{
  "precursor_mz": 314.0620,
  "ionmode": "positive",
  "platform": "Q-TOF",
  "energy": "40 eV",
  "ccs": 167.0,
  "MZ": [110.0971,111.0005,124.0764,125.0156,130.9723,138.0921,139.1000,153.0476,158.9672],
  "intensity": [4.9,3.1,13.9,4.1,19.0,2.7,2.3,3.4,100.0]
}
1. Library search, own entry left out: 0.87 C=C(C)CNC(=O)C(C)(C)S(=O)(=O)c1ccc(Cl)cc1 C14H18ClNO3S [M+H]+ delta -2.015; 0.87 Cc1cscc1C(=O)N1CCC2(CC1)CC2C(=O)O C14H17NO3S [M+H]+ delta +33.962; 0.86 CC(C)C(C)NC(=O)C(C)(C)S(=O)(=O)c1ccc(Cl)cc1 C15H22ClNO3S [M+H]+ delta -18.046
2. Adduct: [M+H]+
3. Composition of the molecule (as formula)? C14H16ClNO3S
4. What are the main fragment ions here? 158.9672 C6H4ClOS+; 130.9723 C5H4ClS+; 125.0156 C7H6Cl+; 124.0764 C7H10NO+; 110.0971 C7H12N+
5. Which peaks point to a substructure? 125.0156 = chlorobenzyl
6. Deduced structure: C#CC(C)NC(=O)C(C)(C)S(=O)(=O)c1ccc(Cl)cc1
